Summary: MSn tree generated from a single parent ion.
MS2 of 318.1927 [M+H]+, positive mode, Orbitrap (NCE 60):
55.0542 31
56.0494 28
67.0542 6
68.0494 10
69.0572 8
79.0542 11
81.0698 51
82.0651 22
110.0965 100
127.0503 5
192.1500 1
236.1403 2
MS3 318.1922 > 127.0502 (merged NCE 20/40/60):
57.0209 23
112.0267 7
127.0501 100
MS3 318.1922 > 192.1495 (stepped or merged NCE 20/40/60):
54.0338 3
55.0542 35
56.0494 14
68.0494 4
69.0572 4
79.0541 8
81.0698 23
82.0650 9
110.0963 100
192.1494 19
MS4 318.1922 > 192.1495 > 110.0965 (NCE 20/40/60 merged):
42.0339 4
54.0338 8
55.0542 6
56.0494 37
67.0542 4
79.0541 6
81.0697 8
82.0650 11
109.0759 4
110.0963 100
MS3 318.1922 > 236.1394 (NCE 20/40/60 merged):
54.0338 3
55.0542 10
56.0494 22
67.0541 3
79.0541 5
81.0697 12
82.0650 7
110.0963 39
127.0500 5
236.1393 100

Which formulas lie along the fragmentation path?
C16H24N5O2+ -(C11H17N3)-> C5H7N2O2+
C16H24N5O2+ -(C5H6N2O2)-> C11H18N3+ -(C4H6N2)-> C7H12N+
C16H24N5O2+ -(C4H6N2)-> C12H18N3O2+
Q: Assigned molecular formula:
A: C16H23N5O2
Q: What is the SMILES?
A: COc1cnc(OC2CCN(CCn3cc(C)cn3)CC2)nc1
